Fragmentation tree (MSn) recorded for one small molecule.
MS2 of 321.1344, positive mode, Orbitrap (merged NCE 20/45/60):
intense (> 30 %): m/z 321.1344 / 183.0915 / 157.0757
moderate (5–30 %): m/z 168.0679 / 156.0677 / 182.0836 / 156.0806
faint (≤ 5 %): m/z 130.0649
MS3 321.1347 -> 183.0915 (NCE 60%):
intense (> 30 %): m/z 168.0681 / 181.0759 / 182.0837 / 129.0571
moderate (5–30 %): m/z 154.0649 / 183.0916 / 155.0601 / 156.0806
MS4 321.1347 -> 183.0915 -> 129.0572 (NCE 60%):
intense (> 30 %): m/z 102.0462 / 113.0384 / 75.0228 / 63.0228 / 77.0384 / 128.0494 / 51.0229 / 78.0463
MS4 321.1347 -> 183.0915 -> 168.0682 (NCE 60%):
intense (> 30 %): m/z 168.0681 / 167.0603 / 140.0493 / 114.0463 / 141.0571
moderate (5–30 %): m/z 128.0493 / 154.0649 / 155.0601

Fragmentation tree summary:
C18H17N4O2+ -(C6H6N2O2)-> C12H11N2+ -(C3H4N)-> C9H7N+
C18H17N4O2+ -(C6H6N2O2)-> C12H11N2+ -(CH3)-> C11H8N2+
Ionization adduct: [M+H]+
Formula: C18H16N4O2
Structure, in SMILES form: NC(=O)c1cc(OC2CN(c3ccnc4ccccc34)C2)ccn1
